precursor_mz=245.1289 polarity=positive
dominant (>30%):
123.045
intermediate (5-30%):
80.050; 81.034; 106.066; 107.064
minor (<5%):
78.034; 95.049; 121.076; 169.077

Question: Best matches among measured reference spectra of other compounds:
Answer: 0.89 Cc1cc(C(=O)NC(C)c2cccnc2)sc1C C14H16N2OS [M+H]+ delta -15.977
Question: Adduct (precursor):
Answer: [M+H]+
Question: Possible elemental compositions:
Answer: C14H16N2O2 (+1.8 ppm), C11H17FN2O3 (-2.9 ppm), C12H21O3P (-4.9 ppm); 12 CHNOPSFCl formulas within 10 ppm
Question: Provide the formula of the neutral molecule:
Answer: C14H16N2O2
Question: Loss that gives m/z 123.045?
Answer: C7H10N2
Question: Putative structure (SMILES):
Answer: Cc1cc(C(=O)NC(C)c2cccnc2)c(C)o1
Question: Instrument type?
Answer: Bruker timsTOF Pro 2
Question: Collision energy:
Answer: 40 eV
Question: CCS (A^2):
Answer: 163.6
